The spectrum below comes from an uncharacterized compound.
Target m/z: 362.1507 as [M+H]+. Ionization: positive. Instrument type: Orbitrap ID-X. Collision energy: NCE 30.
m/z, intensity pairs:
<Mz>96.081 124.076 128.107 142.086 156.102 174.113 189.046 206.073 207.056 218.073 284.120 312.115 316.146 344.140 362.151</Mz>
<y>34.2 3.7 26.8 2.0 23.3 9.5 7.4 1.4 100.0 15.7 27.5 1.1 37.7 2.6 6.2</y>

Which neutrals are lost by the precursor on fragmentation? CH2O2 (formic acid (or H2O + CO)) to 316.146. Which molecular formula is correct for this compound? C18H20FN3O4. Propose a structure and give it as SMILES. COCC1(C(=O)O)CCN(C(=O)c2cc(-c3ccc(F)cc3)n[nH]2)CC1.
